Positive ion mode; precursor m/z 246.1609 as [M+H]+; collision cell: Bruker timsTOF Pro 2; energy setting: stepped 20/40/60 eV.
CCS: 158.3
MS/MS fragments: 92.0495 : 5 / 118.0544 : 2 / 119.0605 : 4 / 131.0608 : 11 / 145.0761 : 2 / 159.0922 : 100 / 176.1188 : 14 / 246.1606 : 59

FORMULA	C14H19N3O
SMILES	CC(C)C(=O)NCCCc1nc2ccccc2[nH]1
